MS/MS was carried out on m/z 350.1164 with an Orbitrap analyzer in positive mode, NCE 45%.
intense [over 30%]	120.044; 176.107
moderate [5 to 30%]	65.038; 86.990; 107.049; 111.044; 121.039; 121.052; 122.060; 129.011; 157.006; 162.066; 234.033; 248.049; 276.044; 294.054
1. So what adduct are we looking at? [M+H]+
2. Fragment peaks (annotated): 176.107 C11H14NO+; 157.006 C5H5N2O2S+; 120.044 C7H6NO+
3. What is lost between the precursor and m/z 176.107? C5H6N2O3S
4. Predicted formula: C16H19N3O4S
5. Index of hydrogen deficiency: 9
6. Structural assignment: CCCCOc1ccc(C=NNC2=NC(=O)C(CC(=O)O)S2)cc1
